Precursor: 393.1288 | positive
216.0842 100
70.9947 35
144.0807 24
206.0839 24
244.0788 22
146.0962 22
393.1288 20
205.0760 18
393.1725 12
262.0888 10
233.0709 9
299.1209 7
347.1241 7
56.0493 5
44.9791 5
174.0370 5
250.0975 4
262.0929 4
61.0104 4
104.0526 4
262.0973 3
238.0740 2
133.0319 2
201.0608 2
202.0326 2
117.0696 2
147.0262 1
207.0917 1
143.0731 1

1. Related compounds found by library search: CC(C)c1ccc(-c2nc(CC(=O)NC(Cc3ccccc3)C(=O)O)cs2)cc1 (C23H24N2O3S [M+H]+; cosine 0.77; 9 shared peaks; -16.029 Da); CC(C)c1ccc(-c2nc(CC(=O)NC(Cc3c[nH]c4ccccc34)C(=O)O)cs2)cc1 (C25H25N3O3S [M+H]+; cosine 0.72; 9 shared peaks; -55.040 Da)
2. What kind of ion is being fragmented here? [M+H]+
3. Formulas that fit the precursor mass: C22H20F4S (-1.7 ppm), C19H24N2O3S2 (-3.3 ppm), C19H16N6O4 (-4.5 ppm), C19H21F5OS (-4.6 ppm); 81 CHNOPSFCl formulas within 5 ppm
4. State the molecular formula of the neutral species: C19H24N2O3S2
5. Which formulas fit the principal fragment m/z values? 347.1241 C18H23N2OS2+, 299.1209 C17H19N2OS+, 244.0788 C14H14NOS+, 216.0842 C13H14NS+, 70.9947 C3H3S+
6. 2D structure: CSCCC(NC(=O)Cc1csc(-c2ccc(C(C)C)cc2)n1)C(=O)O
7. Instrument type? Orbitrap ID-X
8. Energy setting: merged NCE 20/45/60
